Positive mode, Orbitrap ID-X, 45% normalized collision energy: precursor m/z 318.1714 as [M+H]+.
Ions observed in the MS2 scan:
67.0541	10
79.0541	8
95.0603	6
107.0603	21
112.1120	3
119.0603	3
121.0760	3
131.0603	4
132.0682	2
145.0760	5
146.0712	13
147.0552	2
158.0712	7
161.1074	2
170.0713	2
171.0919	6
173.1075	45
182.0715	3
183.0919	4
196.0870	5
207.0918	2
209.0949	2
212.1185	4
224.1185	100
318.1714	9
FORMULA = C19H19N5
GROUPS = benzene ring, pyridine, pyrrolidine
SMILES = c1ccc(N2CC3CCN(c4cnc5ccccc5n4)C3C2)nc1
NAME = 2-[5-(pyridin-2-yl)-octahydropyrrolo[3,4-b]pyrrol-1-yl]quinoxaline
